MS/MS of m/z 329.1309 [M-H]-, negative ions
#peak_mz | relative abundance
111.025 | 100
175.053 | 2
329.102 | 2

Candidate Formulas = C18H19FN2O3 (+0.6 ppm), C19H23O3P (-0.9 ppm), C13H20ClFN6O (+3.2 ppm), C12H28Cl2N4S (-9.1 ppm); 58 CHNOPSFCl formulas within 10 ppm
Formula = C18H19FN2O3
Groups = amide; benzene ring; aryl fluoride
Smiles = CNC(=O)c1ccc(NC(=O)CCCOc2ccccc2F)cc1
Instrument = Bruker timsTOF Pro 2
Collision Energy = 20/40/60 eV combined
Ccs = 197.2
